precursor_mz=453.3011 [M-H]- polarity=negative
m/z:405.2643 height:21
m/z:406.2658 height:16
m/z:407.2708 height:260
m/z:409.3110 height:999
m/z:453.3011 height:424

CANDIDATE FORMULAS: C29H42O4 (+0.1 ppm), C19H40F2N6O4 (+1.0 ppm), C22H42N6O2S (-1.4 ppm); 28 CHNOPSFCl formulas within 5 ppm
FORMULA: C29H42O4
NEUTRAL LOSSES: CO2 (carbon dioxide) to 409.3110
CLASS: Steroids and steroid derivatives
NP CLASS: Terpenoids > Steroids > Ergostane steroids
GROUPS: carboxylic acid, ketone, steroid-type tetracycle
SMILES: C=C(CCC(C)C1CCC2C3=C(C(=O)CC21C)C1(C)CCC(=O)C(C)C1CC3)C(C)C(=O)O
NAME: Antcin A
REPORTED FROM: Taiwanofungus camphoratus
INSTRUMENT: Orbitrap ID-X
COLLISION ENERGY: 20% (normalized)
